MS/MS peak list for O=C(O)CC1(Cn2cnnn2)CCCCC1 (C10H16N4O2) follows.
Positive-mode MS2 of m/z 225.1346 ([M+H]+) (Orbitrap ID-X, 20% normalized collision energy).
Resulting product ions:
67.054:0.03,71.035:0.74,91.054:0.04,93.069:0.18,95.085:0.82,109.101:0.22,119.085:0.53,137.096:0.91,155.106:1.00,207.123:0.05,225.134:0.53
